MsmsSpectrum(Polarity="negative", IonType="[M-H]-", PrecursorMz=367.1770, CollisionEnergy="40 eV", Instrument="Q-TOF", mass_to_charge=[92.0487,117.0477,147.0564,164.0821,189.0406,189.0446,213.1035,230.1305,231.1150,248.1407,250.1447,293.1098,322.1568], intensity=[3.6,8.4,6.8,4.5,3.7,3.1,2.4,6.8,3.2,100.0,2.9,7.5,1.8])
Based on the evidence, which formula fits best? C20H24N4O3
Proposed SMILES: O=C(CNc1ccccc1N1CCC(O)CC1)NC(=O)Nc1ccccc1
